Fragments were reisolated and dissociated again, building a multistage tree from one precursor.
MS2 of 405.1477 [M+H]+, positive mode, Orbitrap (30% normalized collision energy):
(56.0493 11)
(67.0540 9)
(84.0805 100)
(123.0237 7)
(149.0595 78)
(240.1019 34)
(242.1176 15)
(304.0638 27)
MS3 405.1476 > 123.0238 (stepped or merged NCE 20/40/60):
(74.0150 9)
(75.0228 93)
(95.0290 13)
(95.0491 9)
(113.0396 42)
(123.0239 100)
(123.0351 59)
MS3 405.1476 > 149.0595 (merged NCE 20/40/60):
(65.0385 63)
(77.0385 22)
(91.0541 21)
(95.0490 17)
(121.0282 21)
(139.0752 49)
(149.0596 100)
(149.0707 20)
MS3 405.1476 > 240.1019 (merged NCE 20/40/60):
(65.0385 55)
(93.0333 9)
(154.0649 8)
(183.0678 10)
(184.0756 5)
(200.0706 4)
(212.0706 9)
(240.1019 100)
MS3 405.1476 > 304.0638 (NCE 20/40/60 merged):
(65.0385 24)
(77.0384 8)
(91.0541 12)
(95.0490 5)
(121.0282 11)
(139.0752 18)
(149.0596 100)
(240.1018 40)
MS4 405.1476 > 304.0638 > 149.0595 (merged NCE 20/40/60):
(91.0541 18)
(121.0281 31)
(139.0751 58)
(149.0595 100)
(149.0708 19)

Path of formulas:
C20H25N2O5S+ -(C11H16N2O3S)-> C9H9O2+
C20H25N2O5S+ -(C5H11NO3S)-> C15H14NO2+
C20H25N2O5S+ -(C5H11NO)-> C15H14NO4S+ -(C6H5NO2S)-> C9H9O2+
{"formula": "C20H24N2O5S", "smiles": "CCOc1cccc(C(=O)Nc2ccc(S(=O)(=O)NCC3CCCO3)cc2)c1"}
